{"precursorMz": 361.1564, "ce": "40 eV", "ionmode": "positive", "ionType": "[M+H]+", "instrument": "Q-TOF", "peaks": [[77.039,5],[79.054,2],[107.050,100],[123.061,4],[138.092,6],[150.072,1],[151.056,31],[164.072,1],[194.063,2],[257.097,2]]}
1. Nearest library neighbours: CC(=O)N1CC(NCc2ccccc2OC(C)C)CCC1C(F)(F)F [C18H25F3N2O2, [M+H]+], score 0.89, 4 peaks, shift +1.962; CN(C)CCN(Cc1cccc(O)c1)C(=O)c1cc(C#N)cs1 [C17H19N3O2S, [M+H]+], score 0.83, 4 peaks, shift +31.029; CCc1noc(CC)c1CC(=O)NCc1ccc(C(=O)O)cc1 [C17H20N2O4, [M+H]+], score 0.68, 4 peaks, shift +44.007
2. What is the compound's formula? C19H21FN2O4
3. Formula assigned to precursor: C19H22FN2O4+
4. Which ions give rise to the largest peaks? 151.056 C9H8FO+, 123.061 C8H8F+, 77.039 C6H5+
5. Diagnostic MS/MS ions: 77.039 = phenyl
6. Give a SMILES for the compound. CN(Cc1cccc(O)c1)C(=O)NCCc1cc(F)cc2c1OCOC2
7. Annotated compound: 1-[2-(6-fluoro-2,4-dihydro-1,3-benzodioxin-8-yl)ethyl]-3-[(3-hydroxyphenyl)methyl]-3-methylurea
